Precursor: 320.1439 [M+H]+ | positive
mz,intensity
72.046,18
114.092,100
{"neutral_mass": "319.1354", "candidate_formulas": "C11H16F3N7O (-0.7 ppm), C24H17N (+1.6 ppm), C14H15F2N7 (+2.9 ppm), C10H23F2N3O4S (-3.5 ppm), C16H21N3O2S (+3.7 ppm); 43 CHNOPSFCl formulas within 10 ppm", "formula": "C16H21N3O2S", "groups": "amide; thioether; benzene ring; pyrimidine", "smiles": "Cc1ccc2nc(SCCCC(=O)N(C)C)n(C)c(=O)c2c1", "instrument": "Bruker timsTOF Pro 2", "collision_energy": "40 eV", "ccs": "172.9"}
